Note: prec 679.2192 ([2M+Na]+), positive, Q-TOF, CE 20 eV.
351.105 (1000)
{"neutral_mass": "328.1147", "formula": "C14H15F3N4O2", "rdbe": "8"}
